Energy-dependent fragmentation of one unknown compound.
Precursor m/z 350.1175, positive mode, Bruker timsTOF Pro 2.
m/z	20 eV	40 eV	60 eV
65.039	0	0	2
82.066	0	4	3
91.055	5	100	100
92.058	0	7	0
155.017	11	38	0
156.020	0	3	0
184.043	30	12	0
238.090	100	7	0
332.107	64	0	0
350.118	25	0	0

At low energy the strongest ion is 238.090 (C12H16NO2S+), but at high energy 91.055 (C7H7+) outgrows it.
Q: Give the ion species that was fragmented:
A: [M+H]+
Q: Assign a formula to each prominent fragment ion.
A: 332.107 C16H18N3O3S+, 238.090 C12H16NO2S+, 184.043 C8H10NO2S+, 155.017 C7H7O2S+, 91.055 C7H7+
Q: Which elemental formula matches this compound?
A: C16H19N3O4S
Q: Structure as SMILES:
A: Cc1ccccc1S(=O)(=O)N1CCCC(n2cc(C(=O)O)cn2)C1
